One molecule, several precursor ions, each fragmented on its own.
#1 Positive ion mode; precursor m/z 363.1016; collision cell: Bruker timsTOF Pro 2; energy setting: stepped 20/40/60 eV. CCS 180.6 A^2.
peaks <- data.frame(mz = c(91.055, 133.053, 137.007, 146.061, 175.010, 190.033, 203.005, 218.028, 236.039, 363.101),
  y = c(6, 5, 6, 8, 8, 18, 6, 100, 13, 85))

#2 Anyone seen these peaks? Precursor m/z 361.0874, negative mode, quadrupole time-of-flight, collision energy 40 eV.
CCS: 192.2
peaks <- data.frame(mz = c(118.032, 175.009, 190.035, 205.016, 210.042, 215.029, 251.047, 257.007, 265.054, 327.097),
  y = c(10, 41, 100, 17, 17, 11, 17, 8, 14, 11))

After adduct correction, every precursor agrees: 362.0943 from 363.1016 as [M+H]+; 362.0947 from 361.0874 as [M-H]-.
- Based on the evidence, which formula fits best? C17H18N2O5S
- Which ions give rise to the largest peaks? from the [M-H]- precursor, 215.029 C11H7N2OS-; 190.035 C10H8NOS-
- In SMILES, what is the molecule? COc1ccccc1-c1nc(C(=O)N2CCOC(CC(=O)O)C2)cs1
